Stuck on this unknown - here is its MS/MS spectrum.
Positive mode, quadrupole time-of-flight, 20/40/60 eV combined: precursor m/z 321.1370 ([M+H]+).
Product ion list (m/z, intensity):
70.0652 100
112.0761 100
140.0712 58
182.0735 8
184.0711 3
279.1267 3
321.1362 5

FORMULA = C17H21ClN2O2
NAME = 1-(2-{3-[(2-chlorophenyl)methyl]azetidine-1-carbonyl}pyrrolidin-1-yl)ethan-1-one
SMILES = C(=O)(C1CCCN1C(C)=O)N1CC(Cc2ccccc2Cl)C1
